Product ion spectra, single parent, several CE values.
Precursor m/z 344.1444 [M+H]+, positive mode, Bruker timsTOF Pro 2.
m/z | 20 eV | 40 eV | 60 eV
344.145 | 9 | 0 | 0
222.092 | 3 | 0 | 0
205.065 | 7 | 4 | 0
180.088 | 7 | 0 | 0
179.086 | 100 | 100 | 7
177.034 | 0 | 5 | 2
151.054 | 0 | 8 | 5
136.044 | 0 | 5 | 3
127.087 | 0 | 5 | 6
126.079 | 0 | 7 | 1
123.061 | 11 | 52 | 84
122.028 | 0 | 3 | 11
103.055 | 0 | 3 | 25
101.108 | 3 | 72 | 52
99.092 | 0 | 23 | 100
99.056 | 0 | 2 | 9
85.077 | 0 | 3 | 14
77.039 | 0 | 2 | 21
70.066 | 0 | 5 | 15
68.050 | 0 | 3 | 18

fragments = 123.061 C8H8F+; 122.028 C3H8NO2S+; 103.055 C8H7+; 101.108 C5H13N2+; 99.092 C5H11N2+; 85.077 C4H9N2+; 70.066 C4H8N+; 68.050 C4H6N+
formula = C15H22FN3O3S
name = N-[(3-fluoro-4-methylphenyl)methyl]-4-methanesulfonyl-1,4-diazepane-1-carboxamide
smiles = Cc1ccc(CNC(=O)N2CCCN(S(C)(=O)=O)CC2)cc1F
